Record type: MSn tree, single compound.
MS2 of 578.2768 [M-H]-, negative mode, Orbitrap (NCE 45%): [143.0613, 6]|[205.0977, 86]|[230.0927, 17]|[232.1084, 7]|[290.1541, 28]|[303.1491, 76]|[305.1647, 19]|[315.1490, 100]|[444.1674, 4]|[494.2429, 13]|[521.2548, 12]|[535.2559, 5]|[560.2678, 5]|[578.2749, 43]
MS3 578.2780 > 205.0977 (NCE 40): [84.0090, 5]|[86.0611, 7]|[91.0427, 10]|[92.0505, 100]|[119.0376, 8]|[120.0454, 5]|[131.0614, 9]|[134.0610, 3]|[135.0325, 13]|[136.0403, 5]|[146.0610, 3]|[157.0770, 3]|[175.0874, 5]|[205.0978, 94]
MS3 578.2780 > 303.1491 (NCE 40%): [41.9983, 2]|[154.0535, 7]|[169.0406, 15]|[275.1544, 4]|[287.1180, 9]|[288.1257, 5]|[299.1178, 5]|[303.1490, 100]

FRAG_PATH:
C34H36N5O4- -(C23H23N3O2)-> C11H13N2O2-
FORMULA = C34H37N5O4
SMILES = Cc1c(NC(=O)c2ccc(C(C)(C)C)cc2)cccc1-c1cn(C)c(=O)c(Nc2ccc(C(=O)N3CCOCC3)cc2)n1
